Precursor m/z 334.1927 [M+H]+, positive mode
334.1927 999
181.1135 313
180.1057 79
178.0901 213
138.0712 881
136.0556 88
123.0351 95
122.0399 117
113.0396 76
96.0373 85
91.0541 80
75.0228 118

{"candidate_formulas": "C18H24FN3O2 (+0.5 ppm), C15H28ClF4N (+2.4 ppm), C13H24F5N3O (+4.4 ppm), C17H29ClFNO2 (-5.0 ppm); 16 CHNOPSFCl formulas within 5 ppm", "formula": "C18H24FN3O2", "rdbe": "8", "smiles": "CC(C)CN1C(=O)CC(N2CCN(c3ccc(F)cc3)CC2)C1=O", "instrument": "Orbitrap ID-X, MSn scans merged into one pseudo-MS2", "collision_energy": "NCE 20/40/45/60 merged"}
